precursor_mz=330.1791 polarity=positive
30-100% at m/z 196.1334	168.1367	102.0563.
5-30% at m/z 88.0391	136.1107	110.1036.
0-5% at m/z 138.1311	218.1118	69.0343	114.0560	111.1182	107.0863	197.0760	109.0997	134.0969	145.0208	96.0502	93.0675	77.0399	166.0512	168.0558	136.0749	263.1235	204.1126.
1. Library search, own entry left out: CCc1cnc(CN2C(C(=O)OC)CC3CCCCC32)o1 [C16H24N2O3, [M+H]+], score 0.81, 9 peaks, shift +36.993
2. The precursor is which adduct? [M+Na]+
3. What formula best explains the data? C16H25N3O3
4. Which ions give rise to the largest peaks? 196.1334 C11H18NO2+; 102.0563 C4H8NO2+; 88.0391 C3H6NO2+
5. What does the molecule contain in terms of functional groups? ester; methoxy; tertiary amine; pyrrolidine
6. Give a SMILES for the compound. c1(CN2C(C(=O)OC)CC3CCCCC32)nc(CCC)no1
7. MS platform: Bruker timsTOF Pro 2
8. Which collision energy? 40 eV
9. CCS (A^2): 178.1
